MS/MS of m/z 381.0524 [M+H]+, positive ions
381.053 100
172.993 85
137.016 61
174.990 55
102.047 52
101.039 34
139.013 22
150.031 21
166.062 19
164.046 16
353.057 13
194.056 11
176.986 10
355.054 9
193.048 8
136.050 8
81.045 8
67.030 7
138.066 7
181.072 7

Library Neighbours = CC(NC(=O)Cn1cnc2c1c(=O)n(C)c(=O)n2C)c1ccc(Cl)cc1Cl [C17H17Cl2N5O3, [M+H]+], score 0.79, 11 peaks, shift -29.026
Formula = C16H14Cl2N4O3
Groups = amide; benzene ring; aryl chloride
Smiles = Cc1onc2c(=O)n(C)nc(C(=O)NCCc3c(Cl)cccc3Cl)c12
Instrument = Bruker timsTOF Pro 2
Collision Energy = stepped 20/40/60 eV
Ccs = 181.7
